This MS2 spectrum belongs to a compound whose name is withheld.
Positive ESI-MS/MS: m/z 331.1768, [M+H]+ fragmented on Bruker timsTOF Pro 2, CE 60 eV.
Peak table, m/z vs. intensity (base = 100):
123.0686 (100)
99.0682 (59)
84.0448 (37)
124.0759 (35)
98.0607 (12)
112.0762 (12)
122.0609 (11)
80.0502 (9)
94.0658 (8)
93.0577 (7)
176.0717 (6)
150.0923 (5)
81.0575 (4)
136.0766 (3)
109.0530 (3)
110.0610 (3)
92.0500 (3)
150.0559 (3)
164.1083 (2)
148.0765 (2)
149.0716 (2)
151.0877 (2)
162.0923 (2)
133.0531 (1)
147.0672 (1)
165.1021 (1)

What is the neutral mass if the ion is [M+H]+? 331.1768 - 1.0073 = 330.1695 Da.
41 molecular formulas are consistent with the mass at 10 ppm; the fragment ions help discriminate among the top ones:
C17H22N4O3 +1.0 ppm, 100%
C10H22N10OS -1.1 ppm, 100%
C14H23FN4O4 -2.5 ppm, 100%
C12H23ClN8O +3.6 ppm, 100%
C11H23N8O2P +4.1 ppm, 100%
Coverage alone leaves C17H22N4O3 and C10H22N10OS tied. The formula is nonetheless C17H22N4O3 (+1.0 ppm, RDBE 9).
Fragments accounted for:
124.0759 C7H10NO+, loss of C10H13N3O2
122.0609 C7H8NO+, loss of C10H15N3O2
112.0762 C6H10NO+, loss of C11H13N3O2
98.0607 C5H8NO+, loss of C12H15N3O2
94.0658 C6H8N+, loss of C11H15N3O3
84.0448 C4H6NO+, loss of C13H17N3O2
80.0502 C5H6N+, loss of C12H17N3O3
Hence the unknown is COc1ccnc(CN2CCOC(C)C2c2nc(C3CC3)no2)c1, corresponding to C17H22N4O3.
Configuration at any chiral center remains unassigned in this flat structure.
